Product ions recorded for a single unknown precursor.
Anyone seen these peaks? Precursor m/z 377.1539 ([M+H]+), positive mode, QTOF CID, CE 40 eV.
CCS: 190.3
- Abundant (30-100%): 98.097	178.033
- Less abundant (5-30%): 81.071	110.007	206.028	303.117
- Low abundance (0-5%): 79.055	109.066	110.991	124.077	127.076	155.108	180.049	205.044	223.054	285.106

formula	C19H24N2O4S
smiles	c1csc(-c2nc(CC(=O)NC3(C(=O)OCC)CCCCC3)c(C)o2)c1
